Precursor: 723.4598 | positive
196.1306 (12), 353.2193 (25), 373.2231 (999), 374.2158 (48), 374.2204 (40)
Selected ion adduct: [2M+Na]+. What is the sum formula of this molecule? C16H27FN8. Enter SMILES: CCCn1nnnc1CN(C)CC1CC(F)CN1Cc1ccnn1C. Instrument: Bruker timsTOF Pro 2. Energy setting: stepped 20/40/60 eV. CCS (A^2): 266.8.
